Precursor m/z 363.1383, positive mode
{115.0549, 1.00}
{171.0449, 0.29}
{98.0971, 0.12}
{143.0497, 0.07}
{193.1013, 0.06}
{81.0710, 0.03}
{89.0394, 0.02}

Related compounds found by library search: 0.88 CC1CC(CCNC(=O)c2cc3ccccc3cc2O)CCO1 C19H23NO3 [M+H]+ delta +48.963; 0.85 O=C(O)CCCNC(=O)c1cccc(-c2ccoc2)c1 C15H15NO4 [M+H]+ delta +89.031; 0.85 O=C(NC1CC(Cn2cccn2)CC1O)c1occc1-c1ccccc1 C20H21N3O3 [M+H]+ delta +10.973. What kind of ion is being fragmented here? [M+H]+. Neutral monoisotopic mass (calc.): 362.1300. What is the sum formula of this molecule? C18H22N2O4S. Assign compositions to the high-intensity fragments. 171.0449 C11H7O2+; 115.0549 C9H7+; 98.0971 C6H12N+. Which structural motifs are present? amide; phenol; sulfonamide; benzene ring; piperidine. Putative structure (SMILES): CS(=O)(=O)NCC1CCCCN1C(=O)c1cc2ccccc2cc1O. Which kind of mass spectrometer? Bruker timsTOF Pro 2. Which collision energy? 60 eV. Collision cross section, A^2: 180.4.
